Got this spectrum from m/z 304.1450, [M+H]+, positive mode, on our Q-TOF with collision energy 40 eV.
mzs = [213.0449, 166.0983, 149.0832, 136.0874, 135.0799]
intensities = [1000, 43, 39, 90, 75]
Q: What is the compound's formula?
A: C11H21N5O3S
Q: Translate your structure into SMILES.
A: CCN(C)S(=O)(=O)NC1CCCn2nc(COC)nc21
Q: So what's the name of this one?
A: ethyl({[2-(methoxymethyl)-5H,6H,7H,8H-[1,2,4]triazolo[1,5-a]pyridin-8-yl]sulfamoyl})methylamine
